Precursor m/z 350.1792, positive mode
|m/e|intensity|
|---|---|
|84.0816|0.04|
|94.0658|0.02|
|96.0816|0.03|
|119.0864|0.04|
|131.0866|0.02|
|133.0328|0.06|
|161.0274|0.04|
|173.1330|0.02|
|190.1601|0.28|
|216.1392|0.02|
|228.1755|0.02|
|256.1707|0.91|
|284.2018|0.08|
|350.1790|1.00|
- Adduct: [M+H]+
- Best-fit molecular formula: C19H27NO3S
- Diagnostic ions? 84.0816 = tetrahydropyridinium (piperidine type)
- Canonical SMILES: Cc1cc(C)cc(C2CCN(C(=O)CC3CCS(=O)(=O)C3)CC2)c1
- Which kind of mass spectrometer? Bruker timsTOF Pro 2
- Collision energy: stepped 20/40/60 eV
- Collision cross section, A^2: 191.4
